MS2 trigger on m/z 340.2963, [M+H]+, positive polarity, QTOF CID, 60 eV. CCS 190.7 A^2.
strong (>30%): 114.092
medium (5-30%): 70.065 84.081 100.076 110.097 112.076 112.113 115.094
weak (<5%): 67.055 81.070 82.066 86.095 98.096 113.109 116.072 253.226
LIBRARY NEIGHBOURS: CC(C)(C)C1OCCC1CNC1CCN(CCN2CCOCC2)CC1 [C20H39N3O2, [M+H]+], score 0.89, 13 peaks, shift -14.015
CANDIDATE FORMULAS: C19H37N3O2 (+1.3 ppm), C12H34FN9O (+5.9 ppm), C14H35F2N7 (-9.4 ppm); 5 CHNOPSFCl formulas within 10 ppm
FORMULA: C19H37N3O2
DIAGNOSTIC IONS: 100.076 = methylene-morpholinium, 84.081 = tetrahydropyridinium (piperidine type)
NAME: 1-[2-(morpholin-4-yl)ethyl]-N-{[(2R,3R)-2-(propan-2-yl)oxolan-3-yl]methyl}piperidin-4-amine
SMILES: CC(C)C1OCCC1CNC1CCN(CCN2CCOCC2)CC1
